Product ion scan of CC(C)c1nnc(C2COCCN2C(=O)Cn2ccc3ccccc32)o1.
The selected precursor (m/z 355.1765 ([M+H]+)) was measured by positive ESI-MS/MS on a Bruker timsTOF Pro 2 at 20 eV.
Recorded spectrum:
130.0658 100 C9H8N+
210.1241 47 C10H16N3O2+
215.1186 3 C13H15N2O+
243.1138 11 C14H15N2O2+
268.1085 2
355.1773 42 C19H23N4O3+
Ion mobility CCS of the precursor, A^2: 182.7
